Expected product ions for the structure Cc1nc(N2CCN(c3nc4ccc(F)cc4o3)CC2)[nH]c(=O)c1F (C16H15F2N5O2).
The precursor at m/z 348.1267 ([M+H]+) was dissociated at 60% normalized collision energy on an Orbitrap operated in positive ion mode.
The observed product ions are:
large (over 30%): 153.0459 [C7H6FN2O+], 170.0726 [C7H9FN3O+], 179.0617 [C9H8FN2O+], 196.0882 [C9H11FN3O+]
medium (5 to 30%): 70.0651 [C4H8N+], 102.0349, 109.0448 [C7H6F+], 127.0302 [C5H4FN2O+], 128.0506, 145.0409, 152.0507, 197.0835 [C8H10FN4O+]
